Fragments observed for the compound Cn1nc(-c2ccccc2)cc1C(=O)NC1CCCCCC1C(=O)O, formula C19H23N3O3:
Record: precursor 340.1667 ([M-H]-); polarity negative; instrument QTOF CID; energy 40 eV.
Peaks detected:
+++ (30-100%): 138.093 [C8H12NO-], 157.077 [C10H9N2-], 182.082 [C9H12NO3-], 200.083 [C11H10N3O-], 340.164 [C19H22N3O3-]
++ (5-30%): 111.081 [C7H11O-], 139.076 [C8H11O2-]
+ (0-5%): 136.078 [C8H10NO-]
